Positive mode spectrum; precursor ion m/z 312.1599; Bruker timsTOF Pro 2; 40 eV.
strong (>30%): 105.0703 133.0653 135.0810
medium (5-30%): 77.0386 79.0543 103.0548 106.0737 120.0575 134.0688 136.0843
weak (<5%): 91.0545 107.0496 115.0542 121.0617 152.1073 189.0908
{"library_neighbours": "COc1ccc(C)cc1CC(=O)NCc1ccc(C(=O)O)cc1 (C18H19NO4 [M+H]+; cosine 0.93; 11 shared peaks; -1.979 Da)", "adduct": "[M+H]+", "formula": "C19H21NO3", "precursor_ion": "C19H22NO3+", "fragments": "135.0810 C9H11O+, 133.0653 C9H9O+, 120.0575 C8H8O+, 105.0703 C8H9+, 103.0548 C8H7+, 91.0545 C7H7+, 79.0543 C6H7+, 77.0386 C6H5+", "smiles": "O1CC(C(=O)NCCc2cccc(OC)c2)Cc2ccccc21"}
